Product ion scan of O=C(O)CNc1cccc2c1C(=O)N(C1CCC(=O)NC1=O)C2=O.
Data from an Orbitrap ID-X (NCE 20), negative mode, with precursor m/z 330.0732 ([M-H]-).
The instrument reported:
{175.0507, 0.10} C9H7N2O2-,
{189.0662, 0.06} C10H9N2O2-,
{243.0764, 0.07} C13H11N2O3-,
{286.0821, 1.00} C14H12N3O4-,
{330.0718, 0.03} C15H12N3O6-
